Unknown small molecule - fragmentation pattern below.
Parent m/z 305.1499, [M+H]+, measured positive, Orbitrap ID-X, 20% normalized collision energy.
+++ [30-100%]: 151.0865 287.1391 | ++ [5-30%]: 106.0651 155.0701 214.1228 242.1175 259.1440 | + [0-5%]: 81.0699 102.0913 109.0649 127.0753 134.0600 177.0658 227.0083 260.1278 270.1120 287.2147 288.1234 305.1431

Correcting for [M+H]+, the parent compound comes out at 305.1499 - 1.0073 = 304.1426 Da.
Filtering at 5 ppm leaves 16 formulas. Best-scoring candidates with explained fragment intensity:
C8H22ClFN6O3 +0.1 ppm, 65%
C16H20N2O4 +1.0 ppm, 99%
C9H20N8O2S -1.2 ppm, 70%
C14H22F2N2OS +1.8 ppm, 72%
C16H20N2O4 accounts for m/z 259.1440 as C15H19N2O2+, something the runner-up C14H22F2N2OS cannot do.
Fragments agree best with C16H20N2O4, which has 8 rings plus double bonds and a +1.0 ppm error.
What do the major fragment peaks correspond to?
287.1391 C16H19N2O3+, loss of water (H2O)
259.1440 C15H19N2O2+, loss of formic acid (or H2O + CO) (CH2O2)
242.1175 C15H16NO2+, loss of CH5NO2
214.1228 C14H16NO+, loss of C2H5NO3
155.0701 C8H11O3+, loss of C8H10N2O
151.0865 C8H11N2O+, loss of C8H10O3
134.0600 C8H8NO+, loss of C8H13NO3
127.0753 C7H11O2+, loss of C9H10N2O2
106.0651 C7H8N+, loss of C9H13NO4
Note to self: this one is NC(=O)Cc1ccc(NC(=O)C2CCCC(C(=O)O)C2)cc1, C16H20N2O4.
